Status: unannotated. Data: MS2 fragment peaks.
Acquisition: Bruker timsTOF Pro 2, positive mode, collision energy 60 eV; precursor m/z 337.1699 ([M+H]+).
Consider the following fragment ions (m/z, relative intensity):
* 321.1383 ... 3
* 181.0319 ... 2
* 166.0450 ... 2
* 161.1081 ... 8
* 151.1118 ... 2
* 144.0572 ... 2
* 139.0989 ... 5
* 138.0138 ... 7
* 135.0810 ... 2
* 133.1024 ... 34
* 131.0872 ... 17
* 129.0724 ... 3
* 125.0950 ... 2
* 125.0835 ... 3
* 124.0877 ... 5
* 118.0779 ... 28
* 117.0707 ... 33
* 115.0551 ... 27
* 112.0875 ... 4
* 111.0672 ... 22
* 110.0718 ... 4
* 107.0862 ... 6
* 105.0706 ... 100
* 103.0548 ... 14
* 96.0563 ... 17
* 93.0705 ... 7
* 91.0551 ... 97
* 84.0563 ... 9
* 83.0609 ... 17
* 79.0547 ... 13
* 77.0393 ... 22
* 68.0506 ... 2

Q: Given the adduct [M+H]+, what is the neutral mass? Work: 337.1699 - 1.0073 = 336.1626 Da.
Formula: C16H24N4O2S, +1.9 ppm, RDBE 7 (one of 43 candidates at 10 ppm).
With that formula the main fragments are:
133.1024 C10H13+, loss of C6H12N4O2S
118.0779 C9H10+, loss of C7H15N4O2S
117.0707 C9H9+, loss of C7H16N4O2S
115.0551 C9H7+, loss of C7H18N4O2S
111.0672 C4H7N4+, loss of C12H18O2S
96.0563 C4H6N3+, loss of C12H19NO2S
77.0393 C6H5+, loss of C10H20N4O2S; phenyl
This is 4-tert-butyl-N-[(1-ethyl-4-methyl-1H-1,2,3-triazol-5-yl)methyl]benzene-1-sulfonamide (C16H24N4O2S): CCn1nnc(C)c1CNS(=O)(=O)c1ccc(C(C)(C)C)cc1
